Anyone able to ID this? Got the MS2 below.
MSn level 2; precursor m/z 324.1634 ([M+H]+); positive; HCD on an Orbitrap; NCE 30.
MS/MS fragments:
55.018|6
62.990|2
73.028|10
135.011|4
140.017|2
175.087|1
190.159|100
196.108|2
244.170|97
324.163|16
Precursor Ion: C17H26NO3S+
Fragments: 244.170 C16H22NO+, 190.159 C13H20N+, 135.011 C4H7O3S+, 55.018 C3H3O+
Formula: C17H25NO3S
Rdbe: 6
Groups: amide; benzene ring; piperidine
Smiles: CS(=O)(=O)CCC(=O)N1CCC(CCc2ccccc2)CC1
